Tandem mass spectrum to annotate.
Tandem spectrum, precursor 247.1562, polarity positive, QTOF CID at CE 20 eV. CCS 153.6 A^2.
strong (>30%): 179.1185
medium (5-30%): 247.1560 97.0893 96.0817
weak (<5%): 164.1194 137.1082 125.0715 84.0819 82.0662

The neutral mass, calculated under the [M+H]+ assumption, is 247.1562 - 1.0073 = 246.1489 Da.
Against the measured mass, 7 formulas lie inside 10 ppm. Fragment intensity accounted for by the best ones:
C10H19FN4O2 -1.1 ppm, 100%
C11H23N2O2P -3.2 ppm, 29%
C13H18N4O +3.5 ppm, 100%
Parsimony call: C13H18N4O (+3.5 ppm, RDBE 7) beats C10H19FN4O2, which covers the fragments equally but needs more heteroatom kinds.
Key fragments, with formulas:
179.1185 C10H15N2O+, loss of C3H4N2
164.1194 C9H14N3+, loss of C4H5NO
97.0893 C6H11N+, loss of C7H8N3O
96.0817 C6H10N+, loss of C7H9N3O
Assign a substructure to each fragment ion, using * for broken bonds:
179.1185 *CC1CCCN1Cc1cc(C)on1
164.1194 *CN1CCCC1Cn1cccn1
97.0893 *CC1CCCN1C*
96.0817 *CC1CCCN1C*
The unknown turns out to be 5-methyl-3-({2-[(1H-pyrazol-1-yl)methyl]pyrrolidin-1-yl}methyl)-1,2-oxazole; its formula is C13H18N4O and its SMILES is Cc1cc(CN2CCCC2Cn2cccn2)no1.
